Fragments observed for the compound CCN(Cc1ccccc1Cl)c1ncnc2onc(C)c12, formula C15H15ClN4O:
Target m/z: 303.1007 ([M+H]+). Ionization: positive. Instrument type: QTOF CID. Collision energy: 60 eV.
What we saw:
x 89.040 | y 31 | ion C7H5+ / x 99.001 | y 19 / x 125.016 | y 100 | ion C7H6Cl+ / x 148.052 | y 2
Ion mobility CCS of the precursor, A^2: 166.1
